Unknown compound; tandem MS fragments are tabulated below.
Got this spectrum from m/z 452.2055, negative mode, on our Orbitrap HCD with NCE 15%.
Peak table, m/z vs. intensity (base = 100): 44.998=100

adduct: [M+HCOO]-
formula: C21H25N7O2
smiles: Cc1nnc2ccc(N3CC4CN(C(=O)c5ccc(OC(C)C)nc5)CC4C3)nn12
